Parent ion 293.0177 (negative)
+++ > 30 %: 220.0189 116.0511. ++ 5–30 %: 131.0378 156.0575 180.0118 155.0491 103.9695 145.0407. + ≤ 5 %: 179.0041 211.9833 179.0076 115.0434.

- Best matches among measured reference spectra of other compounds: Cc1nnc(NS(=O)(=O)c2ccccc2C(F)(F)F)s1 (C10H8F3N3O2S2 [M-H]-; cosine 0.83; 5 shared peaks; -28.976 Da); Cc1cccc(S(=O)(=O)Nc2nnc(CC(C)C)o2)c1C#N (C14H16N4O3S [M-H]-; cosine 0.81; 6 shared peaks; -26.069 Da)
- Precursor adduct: [M-H]-
- Formula: C11H10N4O2S2
- Which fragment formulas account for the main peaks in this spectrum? 180.0118 C8H6NO2S-; 116.0511 C8H6N-
- Deduced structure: c1cc(S(=O)(=O)Nc2nnc(C)s2)ccc1CC#N
- Compound: 4-(cyanomethyl)-N-(5-methyl-1,3,4-thiadiazol-2-yl)benzene-1-sulfonamide
- Instrument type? Bruker timsTOF Pro 2
- Which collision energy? 40 eV
- Collision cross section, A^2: 166.1
